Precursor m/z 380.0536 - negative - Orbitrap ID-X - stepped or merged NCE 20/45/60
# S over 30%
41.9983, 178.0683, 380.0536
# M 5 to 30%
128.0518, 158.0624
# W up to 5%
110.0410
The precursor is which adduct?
[M-H]-
Elemental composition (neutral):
C15H18ClF2NO4S
Which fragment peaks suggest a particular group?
41.9983 = cyanate
Candidate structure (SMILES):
O=C(NS(=O)(=O)CCc1cccc(Cl)c1)C(F)(F)C1CCOCC1
